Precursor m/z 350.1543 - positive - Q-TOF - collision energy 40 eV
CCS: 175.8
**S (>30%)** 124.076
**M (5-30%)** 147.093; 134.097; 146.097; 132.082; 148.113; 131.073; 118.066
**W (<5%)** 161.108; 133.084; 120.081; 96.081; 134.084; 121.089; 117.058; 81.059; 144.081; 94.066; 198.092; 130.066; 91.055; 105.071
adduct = [M+H]+
neutral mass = 349.1460
precursor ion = C17H24N3O3S+
fragments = 147.093 C9H11N2+, 146.097 C10H12N+, 134.097 C9H12N+, 132.082 C9H10N+, 124.076 C7H10NO+
formula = C17H23N3O3S
rdbe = 8
groups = tertiary amine, aniline nitrogen, sulfonamide, benzene ring, furan
smiles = CN1CCN(Cc2ccc(S(=O)(=O)N(C)C)o2)Cc2ccccc21
